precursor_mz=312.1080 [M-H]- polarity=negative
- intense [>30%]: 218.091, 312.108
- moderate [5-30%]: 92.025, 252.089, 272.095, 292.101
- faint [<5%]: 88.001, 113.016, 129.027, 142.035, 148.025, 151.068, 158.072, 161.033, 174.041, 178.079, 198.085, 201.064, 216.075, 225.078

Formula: C13H14F3N5O
Rdbe: 8
Groups: amide, piperidine, imidazole, pyrazole, trifluoromethyl
Smiles: O=C(c1cc[nH]n1)N1CCCC(c2ncc(C(F)(F)F)[nH]2)C1
Instrument: Bruker timsTOF Pro 2
Collision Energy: 20/40/60 eV combined
Ccs: 164.5
